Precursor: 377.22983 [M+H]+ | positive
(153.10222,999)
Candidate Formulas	C18H33F5S (+0.6 ppm), C18H28N6O3 (+0.7 ppm), C12H29N10O2P (+3.4 ppm), C17H33ClN4O3 (-4.2 ppm), C13H28F4N6O2 (+4.2 ppm); 20 CHNOPSFCl formulas within 5 ppm
Formula	C18H28N6O3
Smiles	Cc1nn(CCO)c(C)c1CNC1CCN(c2cc(=O)n(C)c(=O)n2C)C1
Instrument	Orbitrap ID-X
Collision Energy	NCE 15%
